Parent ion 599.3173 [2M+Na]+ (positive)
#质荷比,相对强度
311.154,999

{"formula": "C17H21FN2O", "instrument": "Bruker timsTOF Pro 2", "collision_energy": "stepped 20/40/60 eV", "ccs": "243.1"}
